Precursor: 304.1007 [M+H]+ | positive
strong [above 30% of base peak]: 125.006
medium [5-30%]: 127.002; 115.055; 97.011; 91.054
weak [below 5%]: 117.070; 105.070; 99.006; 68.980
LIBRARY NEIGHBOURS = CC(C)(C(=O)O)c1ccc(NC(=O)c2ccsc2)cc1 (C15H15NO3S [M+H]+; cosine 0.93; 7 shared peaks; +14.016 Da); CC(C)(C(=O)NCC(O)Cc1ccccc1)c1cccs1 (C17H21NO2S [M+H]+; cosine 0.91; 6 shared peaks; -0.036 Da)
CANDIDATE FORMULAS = C16H17NO3S (+1.7 ppm), C11H24Cl2NO2P (+4.1 ppm), C8H22ClN5OS2 (-6.6 ppm); 45 CHNOPSFCl formulas within 10 ppm
FORMULA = C16H17NO3S
SMILES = Cc1ccsc1C(=O)NCC(Cc1ccccc1)C(=O)O
INSTRUMENT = Bruker timsTOF Pro 2
COLLISION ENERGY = 60 eV
CCS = 164.7
